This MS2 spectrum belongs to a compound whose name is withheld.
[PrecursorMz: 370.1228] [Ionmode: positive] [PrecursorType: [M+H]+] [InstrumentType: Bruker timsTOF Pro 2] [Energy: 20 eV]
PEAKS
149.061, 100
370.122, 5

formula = C19H19N3O3S
smiles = COc1cc(C(=O)N2CCN(C(=O)c3sccc3C#N)CC2)ccc1C
name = 2-[4-(3-methoxy-4-methylbenzoyl)piperazine-1-carbonyl]thiophene-3-carbonitrile
